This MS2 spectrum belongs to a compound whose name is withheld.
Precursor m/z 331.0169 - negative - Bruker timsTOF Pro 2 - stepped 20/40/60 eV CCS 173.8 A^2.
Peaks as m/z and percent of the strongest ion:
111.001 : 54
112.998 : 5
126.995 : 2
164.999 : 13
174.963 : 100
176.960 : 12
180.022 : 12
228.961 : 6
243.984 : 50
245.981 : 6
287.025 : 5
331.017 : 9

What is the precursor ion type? [M-H]-
Identify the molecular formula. C12H13ClN2O5S
Molecule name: 3-chloro-4-[(3,5-dimethyl-4-oxoimidazolidin-1-yl)sulfonyl]benzoic acid
Give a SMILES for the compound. CC1C(=O)N(C)CN1S(=O)(=O)c1ccc(C(=O)O)cc1Cl
